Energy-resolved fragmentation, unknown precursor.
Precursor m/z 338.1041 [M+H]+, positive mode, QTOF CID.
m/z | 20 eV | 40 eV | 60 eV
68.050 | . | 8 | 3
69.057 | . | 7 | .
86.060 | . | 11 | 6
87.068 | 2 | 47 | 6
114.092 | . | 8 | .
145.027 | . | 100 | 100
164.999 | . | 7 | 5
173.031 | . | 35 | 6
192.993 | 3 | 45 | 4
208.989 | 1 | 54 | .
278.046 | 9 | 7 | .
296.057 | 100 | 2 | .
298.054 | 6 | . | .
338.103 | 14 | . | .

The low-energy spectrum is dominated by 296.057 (C11H13F3NO3S+), the high-energy spectrum by 145.027 (C7H4F3+).
Fragments	296.057 C11H13F3NO3S+; 208.989 C7H4F3O2S+; 192.993 C7H4F3OS+; 145.027 C7H4F3+; 87.068 C4H9NO+; 86.060 C4H8NO+
Formula	C14H18F3NO3S
Name	N-methyl-N-(propan-2-yl)-2-[3-(trifluoromethyl)benzenesulfonyl]propanamide
Smiles	CC(C)N(C)C(=O)C(C)S(=O)(=O)c1cccc(C(F)(F)F)c1
